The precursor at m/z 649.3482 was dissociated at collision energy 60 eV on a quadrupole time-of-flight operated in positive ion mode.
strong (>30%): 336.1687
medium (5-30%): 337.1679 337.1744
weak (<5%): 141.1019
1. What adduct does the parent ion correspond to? [2M+Na]+
2. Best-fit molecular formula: C18H23N3O2
3. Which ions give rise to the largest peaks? 336.1687 C18H23N3NaO2+
4. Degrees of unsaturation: 9
5. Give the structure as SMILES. CC1CCOC(C(=O)NCc2cccc(-c3cnn(C)c3)c2)C1
6. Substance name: (2S,4S)-4-methyl-N-{[3-(1-methyl-1H-pyrazol-4-yl)phenyl]methyl}oxane-2-carboxamide
